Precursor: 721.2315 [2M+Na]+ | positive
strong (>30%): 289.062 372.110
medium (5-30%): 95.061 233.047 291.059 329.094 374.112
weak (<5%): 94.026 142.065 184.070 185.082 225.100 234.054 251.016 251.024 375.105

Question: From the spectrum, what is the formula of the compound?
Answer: C15H19N5O3S
Question: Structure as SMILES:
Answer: CCN(C(=O)CS(=O)(=O)Cc1nnnn1C1CC1)c1ccccc1
Question: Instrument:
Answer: Bruker timsTOF Pro 2
Question: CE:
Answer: 60 eV
Question: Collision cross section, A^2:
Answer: 263.1
